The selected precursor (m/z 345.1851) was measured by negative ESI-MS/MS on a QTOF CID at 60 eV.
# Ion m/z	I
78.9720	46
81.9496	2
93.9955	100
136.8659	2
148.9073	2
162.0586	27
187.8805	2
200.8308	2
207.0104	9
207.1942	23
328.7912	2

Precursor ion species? [M-H]-
Possible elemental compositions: C16H30N2O4S (-0.7 ppm), C15H28FN4O2P (-2.9 ppm), C19H26N2O4 (+9.0 ppm); 37 CHNOPSFCl formulas within 10 ppm
What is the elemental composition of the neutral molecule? C16H30N2O4S
Which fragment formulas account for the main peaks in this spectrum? 162.0586 C6H12NO2S-; 93.9955 CH4NO2S-; 78.9720 HNO2S-
Output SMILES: CC(C)OC1CC(NC(=O)C2CCN(S(C)(=O)=O)CC2)C1(C)C
